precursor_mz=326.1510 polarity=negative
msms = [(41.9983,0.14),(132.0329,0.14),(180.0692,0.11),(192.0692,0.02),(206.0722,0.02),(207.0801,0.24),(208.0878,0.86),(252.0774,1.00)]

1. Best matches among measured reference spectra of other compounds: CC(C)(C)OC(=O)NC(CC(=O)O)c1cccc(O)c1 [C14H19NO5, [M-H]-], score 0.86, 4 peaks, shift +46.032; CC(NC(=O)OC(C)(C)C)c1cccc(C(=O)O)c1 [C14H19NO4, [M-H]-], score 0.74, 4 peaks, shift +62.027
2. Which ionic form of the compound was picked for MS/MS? [M-H]-
3. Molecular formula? C18H21N3O3
4. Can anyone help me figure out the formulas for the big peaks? 252.0774 C14H10N3O2-, 208.0878 C13H10N3-, 207.0801 C13H9N3-
5. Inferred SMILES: CC(C)(C)OC(=O)Nc1ccccc1NC(=O)c1ccc(N)cc1
6. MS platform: Orbitrap ID-X, MSn scans merged into one pseudo-MS2
7. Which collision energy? merged NCE 20/30/40/60
